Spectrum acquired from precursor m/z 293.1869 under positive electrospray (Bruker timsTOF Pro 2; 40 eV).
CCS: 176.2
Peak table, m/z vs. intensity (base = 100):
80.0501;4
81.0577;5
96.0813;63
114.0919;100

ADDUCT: [M+H]+
FORMULA: C16H24N2O3
SMILES: CCOc1cccc(CNC(=O)C2(C)CC(O)CN2C)c1
